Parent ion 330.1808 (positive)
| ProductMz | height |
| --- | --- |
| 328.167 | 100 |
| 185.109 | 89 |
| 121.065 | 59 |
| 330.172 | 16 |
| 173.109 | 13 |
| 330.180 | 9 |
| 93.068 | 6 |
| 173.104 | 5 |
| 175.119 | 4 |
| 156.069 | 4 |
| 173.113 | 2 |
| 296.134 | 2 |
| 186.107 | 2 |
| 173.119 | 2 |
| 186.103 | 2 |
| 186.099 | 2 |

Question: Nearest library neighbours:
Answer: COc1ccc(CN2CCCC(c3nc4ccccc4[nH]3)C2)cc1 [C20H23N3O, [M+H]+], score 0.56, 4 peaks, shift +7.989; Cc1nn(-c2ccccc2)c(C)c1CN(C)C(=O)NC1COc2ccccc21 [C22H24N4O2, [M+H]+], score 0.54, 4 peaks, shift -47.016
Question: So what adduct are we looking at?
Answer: [M+H]+
Question: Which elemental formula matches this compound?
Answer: C18H23N3O3
Question: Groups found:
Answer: amide, methoxy, benzene ring, piperidine, pyrazole
Question: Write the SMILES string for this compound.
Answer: COc1ccccc1COC1CCN(C(=O)c2cn[nH]c2C)CC1
Question: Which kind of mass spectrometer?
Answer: Bruker timsTOF Pro 2
Question: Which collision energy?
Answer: 20 eV
Question: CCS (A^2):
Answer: 184.2
